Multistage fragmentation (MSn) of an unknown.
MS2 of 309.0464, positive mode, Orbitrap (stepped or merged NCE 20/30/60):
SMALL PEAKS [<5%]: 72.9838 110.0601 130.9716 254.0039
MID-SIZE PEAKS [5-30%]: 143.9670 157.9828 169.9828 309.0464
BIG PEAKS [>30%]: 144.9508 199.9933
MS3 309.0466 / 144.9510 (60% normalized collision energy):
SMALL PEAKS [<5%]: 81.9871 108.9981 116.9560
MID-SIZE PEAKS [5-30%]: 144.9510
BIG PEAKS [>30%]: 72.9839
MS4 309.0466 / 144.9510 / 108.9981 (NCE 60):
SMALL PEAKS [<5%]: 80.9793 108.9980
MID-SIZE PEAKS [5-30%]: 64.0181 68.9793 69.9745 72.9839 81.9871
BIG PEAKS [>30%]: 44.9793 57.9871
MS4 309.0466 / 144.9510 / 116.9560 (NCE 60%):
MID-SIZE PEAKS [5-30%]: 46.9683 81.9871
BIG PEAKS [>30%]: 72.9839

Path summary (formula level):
C14H14ClN2O2S+, minus C9H12N2O gives C5H2ClOS+, minus CO gives C4H2ClS+
Q: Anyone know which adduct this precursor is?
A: [M+H]+
Q: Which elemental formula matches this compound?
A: C14H13ClN2O2S
Q: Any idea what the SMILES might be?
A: Cc1cc(OC2CN(C(=O)c3ccc(Cl)s3)C2)ccn1
